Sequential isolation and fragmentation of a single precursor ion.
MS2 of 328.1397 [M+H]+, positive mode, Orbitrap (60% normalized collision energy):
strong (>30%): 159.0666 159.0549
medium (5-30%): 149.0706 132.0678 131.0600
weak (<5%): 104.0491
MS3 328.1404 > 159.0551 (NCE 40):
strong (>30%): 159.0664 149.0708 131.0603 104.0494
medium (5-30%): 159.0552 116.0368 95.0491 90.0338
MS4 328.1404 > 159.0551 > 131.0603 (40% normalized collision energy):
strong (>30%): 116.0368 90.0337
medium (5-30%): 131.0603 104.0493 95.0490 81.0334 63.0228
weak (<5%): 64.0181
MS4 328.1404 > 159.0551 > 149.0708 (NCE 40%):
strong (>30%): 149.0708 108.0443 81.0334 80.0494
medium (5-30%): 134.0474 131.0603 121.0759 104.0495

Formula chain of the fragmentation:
C16H18N5O3+ -(C7H11N3O2)-> C9H7N2O+ -(CO)-> C8H7N2+
formula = C16H17N5O3
smiles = c1(C(=O)N2CCC3(C2)NC(=O)N(C)C3=O)ccc2c(c1)ncn2C
